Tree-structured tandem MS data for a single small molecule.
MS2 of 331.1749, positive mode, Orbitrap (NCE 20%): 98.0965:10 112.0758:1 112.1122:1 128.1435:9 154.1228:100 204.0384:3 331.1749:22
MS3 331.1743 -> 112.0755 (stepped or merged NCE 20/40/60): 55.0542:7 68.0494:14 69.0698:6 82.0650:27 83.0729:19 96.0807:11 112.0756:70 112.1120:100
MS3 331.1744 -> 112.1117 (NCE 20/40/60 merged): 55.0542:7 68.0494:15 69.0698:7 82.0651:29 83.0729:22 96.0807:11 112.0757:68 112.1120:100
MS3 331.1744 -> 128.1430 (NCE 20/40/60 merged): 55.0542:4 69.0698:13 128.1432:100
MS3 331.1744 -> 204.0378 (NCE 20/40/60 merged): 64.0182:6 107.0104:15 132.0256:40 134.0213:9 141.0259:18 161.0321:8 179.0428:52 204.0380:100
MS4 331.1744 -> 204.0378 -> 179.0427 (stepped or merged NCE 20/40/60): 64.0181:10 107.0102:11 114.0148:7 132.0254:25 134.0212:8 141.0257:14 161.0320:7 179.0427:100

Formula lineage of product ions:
C15H22F3N4O+ -(C9H12F3N3)-> C6H10NO+
C15H22F3N4O+ -(C8H8F3N3O)-> C7H14N+
C15H22F3N4O+ -(C7H4F3N3O)-> C8H18N+
C15H22F3N4O+ -(C8H17N)-> C7H5F3N3O+
ADDUCT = [M+H]+
FORMULA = C15H21F3N4O
SMILES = CC1CCN(C(=O)NCc2nccc(C(F)(F)F)n2)CC1(C)C
